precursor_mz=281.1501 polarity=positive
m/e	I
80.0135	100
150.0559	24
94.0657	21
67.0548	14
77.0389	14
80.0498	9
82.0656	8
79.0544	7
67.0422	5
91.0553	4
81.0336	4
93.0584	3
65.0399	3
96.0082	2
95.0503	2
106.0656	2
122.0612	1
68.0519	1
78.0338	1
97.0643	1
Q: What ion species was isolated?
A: [M+H]+
Q: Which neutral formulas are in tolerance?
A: C14H26ClFS (+0.2 ppm), C14H20N2O4 (+1.8 ppm), C12H25O5P (-4.1 ppm), C14H20F4O (-7.9 ppm); 18 CHNOPSFCl formulas within 10 ppm
Q: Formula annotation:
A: C14H20N2O4
Q: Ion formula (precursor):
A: C14H21N2O4+
Q: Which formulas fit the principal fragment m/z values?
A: 150.0559 C8H8NO2+, 94.0657 C6H8N+, 82.0656 C5H8N+, 80.0498 C5H6N+, 80.0135 C4H2NO+, 79.0544 C6H7+, 67.0548 C5H7+, 67.0422 C4H5N+
Q: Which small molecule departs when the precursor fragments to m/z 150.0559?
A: C6H13NO2
Q: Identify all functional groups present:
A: amide, alcohol, methoxy, pyrrolidine
Q: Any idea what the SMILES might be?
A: COC1CC(CO)N(C(=O)c2onc3c2CCCC3)C1
Q: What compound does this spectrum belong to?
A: [(2S,4S)-4-methoxy-1-(4,5,6,7-tetrahydro-2,1-benzoxazole-3-carbonyl)pyrrolidin-2-yl]methanol
Q: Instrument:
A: Bruker timsTOF Pro 2
Q: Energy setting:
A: 60 eV
Q: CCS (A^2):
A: 164.9
